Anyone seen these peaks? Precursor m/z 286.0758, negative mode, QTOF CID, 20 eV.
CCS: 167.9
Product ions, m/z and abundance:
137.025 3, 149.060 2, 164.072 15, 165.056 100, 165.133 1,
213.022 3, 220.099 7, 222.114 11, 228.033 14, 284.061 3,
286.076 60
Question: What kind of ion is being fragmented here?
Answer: [M-H]-
Question: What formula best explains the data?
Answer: C12H17NO5S
Question: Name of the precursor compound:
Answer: ethyl 4-{[(2S)-1-hydroxypropan-2-yl]sulfamoyl}benzoate
Question: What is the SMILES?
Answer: OCC(C)NS(=O)(=O)c1ccc(C(=O)OCC)cc1
